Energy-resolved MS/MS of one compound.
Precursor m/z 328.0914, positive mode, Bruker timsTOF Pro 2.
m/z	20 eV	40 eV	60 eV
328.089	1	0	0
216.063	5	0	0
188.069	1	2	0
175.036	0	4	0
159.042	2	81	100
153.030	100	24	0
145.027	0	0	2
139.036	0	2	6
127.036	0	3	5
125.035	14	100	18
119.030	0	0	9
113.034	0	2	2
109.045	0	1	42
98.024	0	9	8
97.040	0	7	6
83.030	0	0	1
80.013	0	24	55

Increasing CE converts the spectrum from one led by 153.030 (C6H5N2O3+) to one led by 159.042 (C8H6F3+).
- State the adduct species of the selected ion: [M+H]+
- Molecular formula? C14H12F3N3O3
- Compound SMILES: O=C(Cn1[nH]c(=O)ccc1=O)NCc1cccc(C(F)(F)F)c1
- Compound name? 2-(3,6-dioxo-1,2,3,6-tetrahydropyridazin-1-yl)-N-{[3-(trifluoromethyl)phenyl]methyl}acetamide
